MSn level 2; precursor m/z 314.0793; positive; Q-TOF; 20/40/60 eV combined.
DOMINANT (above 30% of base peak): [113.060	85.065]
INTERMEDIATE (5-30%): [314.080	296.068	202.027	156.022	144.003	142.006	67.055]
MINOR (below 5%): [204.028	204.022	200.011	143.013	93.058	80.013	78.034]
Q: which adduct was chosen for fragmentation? [M+H]+
What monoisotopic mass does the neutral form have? 313.0717
Elemental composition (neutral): C14H16ClNO5
Which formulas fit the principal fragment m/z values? 202.027 C8H9ClNO3+, 142.006 C6H5ClNO+, 113.060 C6H9O2+, 85.065 C5H9O+, 67.055 C5H7+
Enter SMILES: O=C(O)COc1ccc(NC(=O)C2CCOCC2)cc1Cl
Molecule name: 2-[2-chloro-4-(oxane-4-amido)phenoxy]acetic acid
